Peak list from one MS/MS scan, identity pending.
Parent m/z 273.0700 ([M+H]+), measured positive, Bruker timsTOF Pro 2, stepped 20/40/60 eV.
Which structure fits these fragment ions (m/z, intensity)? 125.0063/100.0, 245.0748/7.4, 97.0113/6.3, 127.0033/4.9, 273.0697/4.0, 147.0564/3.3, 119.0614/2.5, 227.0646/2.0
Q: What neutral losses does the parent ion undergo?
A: CO (carbon monoxide) to 245.0748
Q: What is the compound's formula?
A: C14H12N2O2S
Q: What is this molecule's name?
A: 4-(5-methylthiophene-2-carbonyl)-1,2,3,4-tetrahydroquinoxalin-2-one
Q: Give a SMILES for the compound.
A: Cc1ccc(C(=O)N2CC(=O)Nc3ccccc32)s1
